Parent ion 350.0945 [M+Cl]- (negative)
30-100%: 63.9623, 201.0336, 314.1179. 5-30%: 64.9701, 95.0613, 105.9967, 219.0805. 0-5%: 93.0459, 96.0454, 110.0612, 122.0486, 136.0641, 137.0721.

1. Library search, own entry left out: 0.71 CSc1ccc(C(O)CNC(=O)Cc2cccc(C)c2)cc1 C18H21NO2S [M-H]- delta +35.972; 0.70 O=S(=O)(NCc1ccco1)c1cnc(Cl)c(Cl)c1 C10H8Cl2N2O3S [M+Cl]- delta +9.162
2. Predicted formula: C13H21N3O4S
3. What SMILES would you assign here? Cc1noc(C)c1S(=O)(=O)NC1CN(C2CCOCC2)C1
4. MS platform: Orbitrap ID-X, MSn scans merged into one pseudo-MS2
5. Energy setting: merged NCE 15/20/40/60
